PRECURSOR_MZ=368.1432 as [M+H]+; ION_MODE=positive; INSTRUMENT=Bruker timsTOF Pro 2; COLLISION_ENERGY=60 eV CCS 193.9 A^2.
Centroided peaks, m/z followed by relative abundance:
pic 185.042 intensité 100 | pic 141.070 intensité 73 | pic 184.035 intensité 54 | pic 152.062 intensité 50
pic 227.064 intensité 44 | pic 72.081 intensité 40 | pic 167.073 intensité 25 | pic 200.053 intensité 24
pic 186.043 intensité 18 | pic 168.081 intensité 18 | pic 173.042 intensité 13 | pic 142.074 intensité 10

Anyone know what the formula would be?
C20H21N3O2S
Which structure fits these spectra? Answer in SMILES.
CC(=O)NC(C(=O)Nc1nc(-c2ccc3ccccc3c2)cs1)C(C)C
